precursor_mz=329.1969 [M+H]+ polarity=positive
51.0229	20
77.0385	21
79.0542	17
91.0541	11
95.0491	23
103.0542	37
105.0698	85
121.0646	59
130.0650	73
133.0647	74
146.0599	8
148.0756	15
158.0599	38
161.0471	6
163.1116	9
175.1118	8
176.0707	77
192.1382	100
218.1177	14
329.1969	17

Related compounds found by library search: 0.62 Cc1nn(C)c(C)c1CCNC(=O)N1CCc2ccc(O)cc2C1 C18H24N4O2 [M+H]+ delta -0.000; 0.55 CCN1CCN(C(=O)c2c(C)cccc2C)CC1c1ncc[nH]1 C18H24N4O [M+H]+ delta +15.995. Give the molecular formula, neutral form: C18H24N4O2. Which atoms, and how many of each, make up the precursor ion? C18H25N4O2+. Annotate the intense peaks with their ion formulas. 192.1382 C12H18NO+, 176.0707 C10H10NO2+, 105.0698 C8H9+. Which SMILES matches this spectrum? CCCOc1ccc2c(c1)CCN(C(=O)Cc1cn(CC)nn1)C2. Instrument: Orbitrap ID-X, MSn scans merged into one pseudo-MS2. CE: NCE 20/30/40/60 merged.
